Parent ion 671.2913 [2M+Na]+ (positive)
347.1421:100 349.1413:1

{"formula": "C16H24N2O3S", "rdbe": "6", "instrument": "Bruker timsTOF Pro 2", "collision_energy": "20/40/60 eV combined", "ccs": "258.0"}
